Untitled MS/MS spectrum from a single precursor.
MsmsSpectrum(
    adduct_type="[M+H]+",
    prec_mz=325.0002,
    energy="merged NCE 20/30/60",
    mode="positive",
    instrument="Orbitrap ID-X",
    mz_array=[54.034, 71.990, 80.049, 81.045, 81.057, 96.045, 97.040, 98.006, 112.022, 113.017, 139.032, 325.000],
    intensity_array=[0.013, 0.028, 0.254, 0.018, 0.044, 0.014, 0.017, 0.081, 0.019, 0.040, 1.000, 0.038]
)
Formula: C13H13BrN2OS. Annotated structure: Cc1cc(Br)ccc1OCCSc1ncccn1. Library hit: 4-bromo-2-methylphenyl 2-(2-pyrimidinylsulfanyl)ethyl ether.
